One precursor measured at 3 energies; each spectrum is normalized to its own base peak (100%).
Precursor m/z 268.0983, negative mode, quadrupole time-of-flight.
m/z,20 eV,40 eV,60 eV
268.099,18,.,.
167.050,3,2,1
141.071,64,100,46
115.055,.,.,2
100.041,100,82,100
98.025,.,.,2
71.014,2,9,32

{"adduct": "[M-H]-", "fragments": "141.071 C11H9-, 100.041 C4H6NO2-, 71.014 C3H3O2-", "formula": "C16H15NO3", "smiles": "O=C(O)C1CN(C(=O)Cc2cccc3ccccc23)C1"}
